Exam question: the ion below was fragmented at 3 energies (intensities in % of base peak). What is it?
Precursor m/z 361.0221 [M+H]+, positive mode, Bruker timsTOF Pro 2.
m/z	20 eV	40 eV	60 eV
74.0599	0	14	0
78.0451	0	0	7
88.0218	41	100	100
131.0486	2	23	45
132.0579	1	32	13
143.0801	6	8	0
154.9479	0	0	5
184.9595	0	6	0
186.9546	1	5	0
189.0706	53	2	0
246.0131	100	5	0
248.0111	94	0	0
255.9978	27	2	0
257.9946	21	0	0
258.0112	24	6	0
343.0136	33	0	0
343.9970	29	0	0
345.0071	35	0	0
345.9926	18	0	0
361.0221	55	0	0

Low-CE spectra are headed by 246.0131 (C9H13BrNO2+); high-CE spectra are headed by 88.0218 (C3H6NS+).
What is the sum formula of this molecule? C13H17BrN2O3S. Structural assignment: O=C(NCC(O)COc1ccccc1Br)C1CSCN1. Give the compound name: N-[3-(2-bromophenoxy)-2-hydroxypropyl]-1,3-thiazolidine-4-carboxamide.
